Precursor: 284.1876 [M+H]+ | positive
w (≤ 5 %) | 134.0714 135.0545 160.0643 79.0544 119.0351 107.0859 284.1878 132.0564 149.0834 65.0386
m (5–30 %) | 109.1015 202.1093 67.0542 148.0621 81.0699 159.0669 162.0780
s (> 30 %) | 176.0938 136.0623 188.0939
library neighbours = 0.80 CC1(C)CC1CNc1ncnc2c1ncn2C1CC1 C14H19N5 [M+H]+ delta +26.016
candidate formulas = C16H21N5 (+2.2 ppm), C12H26FNO5 (+2.9 ppm), C12H27ClFN3O (-8.3 ppm), C13H25N5S (-9.7 ppm); 12 CHNOPSFCl formulas within 10 ppm
formula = C16H21N5
fragments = 202.1093 C10H12N5+, 188.0939 C9H10N5+, 176.0938 C8H10N5+, 148.0621 C6H6N5+, 136.0623 C5H6N5+, 109.1015 C8H13+, 81.0699 C6H9+, 67.0542 C5H7+
smiles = c1nc(NC2CC23CCCCC3)c2ncn(C3CC3)c2n1
instrument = Bruker timsTOF Pro 2
collision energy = 40 eV
ccs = 171.5
